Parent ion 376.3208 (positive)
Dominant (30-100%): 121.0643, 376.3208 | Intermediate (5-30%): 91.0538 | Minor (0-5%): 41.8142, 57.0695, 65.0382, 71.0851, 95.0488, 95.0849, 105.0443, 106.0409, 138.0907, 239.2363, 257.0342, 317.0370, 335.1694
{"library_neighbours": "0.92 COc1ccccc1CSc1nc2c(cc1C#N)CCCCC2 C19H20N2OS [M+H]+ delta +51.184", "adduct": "[M+H]+", "candidate_formulas": "C24H41NO2 (-0.5 ppm), C19H42ClN5 (+1.7 ppm), C21H42FNO3 (-3.6 ppm); 5 CHNOPSFCl formulas within 5 ppm", "formula": "C24H41NO2", "class": "Benzenoids / Phenol ethers", "np_class": "Fatty acids; Fatty amides; N-acyl amines", "smiles": "C(CCCCCC)CCCCCCCCC(=O)NCc1cccc(OC)c1", "name": "N-(3-Methoxybenzyl)palmitamide", "instrument": "Orbitrap ID-X", "collision_energy": "NCE 20/30/60 merged"}
